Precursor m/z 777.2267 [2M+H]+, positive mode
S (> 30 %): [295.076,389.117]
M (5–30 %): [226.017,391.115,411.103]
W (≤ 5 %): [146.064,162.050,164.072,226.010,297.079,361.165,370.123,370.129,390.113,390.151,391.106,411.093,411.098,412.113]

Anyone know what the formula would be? C19H20N2O5S
What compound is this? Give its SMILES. O=C1NCCOc2ccc(S(=O)(=O)N3CCC(Oc4ccccc4)C3)cc21
Can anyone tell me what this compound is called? 7-{[(3R)-3-phenoxypyrrolidin-1-yl]sulfonyl}-2,3,4,5-tetrahydro-1,4-benzoxazepin-5-one
Instrument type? Bruker timsTOF Pro 2
Collision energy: 40 eV
CCS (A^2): 255.8
